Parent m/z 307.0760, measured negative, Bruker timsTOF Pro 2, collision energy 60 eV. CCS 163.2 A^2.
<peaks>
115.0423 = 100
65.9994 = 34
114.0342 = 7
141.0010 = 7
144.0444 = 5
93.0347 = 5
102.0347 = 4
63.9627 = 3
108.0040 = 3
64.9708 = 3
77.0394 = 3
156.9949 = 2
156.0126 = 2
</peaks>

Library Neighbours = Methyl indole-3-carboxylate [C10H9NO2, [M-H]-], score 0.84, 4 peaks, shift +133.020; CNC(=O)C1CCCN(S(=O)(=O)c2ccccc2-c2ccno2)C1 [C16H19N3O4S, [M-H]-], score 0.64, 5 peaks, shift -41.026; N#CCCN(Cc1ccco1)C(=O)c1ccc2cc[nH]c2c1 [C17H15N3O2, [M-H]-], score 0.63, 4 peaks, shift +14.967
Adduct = [M-H]-
Neutral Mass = 308.0831
Formula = C14H16N2O4S
Fragments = 141.0010 C6H5O2S-; 114.0342 C8H4N-; 65.9994 C3NO-
Groups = sulfonamide; benzene ring; morpholine
Smiles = CC1COCCN1S(=O)(=O)c1ccccc1-c1ccno1
